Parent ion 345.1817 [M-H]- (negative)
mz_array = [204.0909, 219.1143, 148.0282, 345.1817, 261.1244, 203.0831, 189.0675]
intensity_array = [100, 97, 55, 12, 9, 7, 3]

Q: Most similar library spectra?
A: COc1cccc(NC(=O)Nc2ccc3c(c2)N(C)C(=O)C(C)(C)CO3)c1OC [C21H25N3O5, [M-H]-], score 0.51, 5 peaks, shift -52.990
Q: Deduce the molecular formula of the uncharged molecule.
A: C19H26N2O4
Q: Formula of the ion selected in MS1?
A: C19H25N2O4-
Q: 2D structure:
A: CN1C(=O)C(C)(C)COc2ccc(NC(=O)CC3(O)CCCC3)cc21
Q: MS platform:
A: Bruker timsTOF Pro 2
Q: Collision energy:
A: stepped 20/40/60 eV
Q: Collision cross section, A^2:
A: 195.3
